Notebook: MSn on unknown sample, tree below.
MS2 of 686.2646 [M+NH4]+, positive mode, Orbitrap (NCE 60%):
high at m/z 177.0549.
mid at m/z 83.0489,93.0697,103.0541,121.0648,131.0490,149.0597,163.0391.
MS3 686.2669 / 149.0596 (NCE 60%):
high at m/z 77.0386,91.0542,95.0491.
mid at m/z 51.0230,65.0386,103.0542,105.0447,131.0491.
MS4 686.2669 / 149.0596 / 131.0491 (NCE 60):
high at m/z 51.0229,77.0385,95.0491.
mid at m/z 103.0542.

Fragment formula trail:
C31H44NO16+, minus C22H35NO14 gives C9H9O2+, minus H2O gives C9H7O+
{"formula": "C31H40O16", "name": "Scropheanoside I", "smiles": "COc1ccc(C=CC(=O)OC2C(C)OC(OC3C=C(CO)C4C(OC5OC(CO)C(O)C(O)C5O)OC=CC34)C(O)C2O)cc1O"}
